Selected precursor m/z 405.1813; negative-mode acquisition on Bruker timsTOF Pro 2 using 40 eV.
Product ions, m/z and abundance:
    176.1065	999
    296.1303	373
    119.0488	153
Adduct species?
[M-H]-
From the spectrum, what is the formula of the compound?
C24H26N2O4
What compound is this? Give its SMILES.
Cc1noc(C)c1COc1ccccc1C(=O)N1CCC(c2ccc(O)cc2)CC1
Name:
4-(1-{2-[(3,5-dimethyl-1,2-oxazol-4-yl)methoxy]benzoyl}piperidin-4-yl)phenol
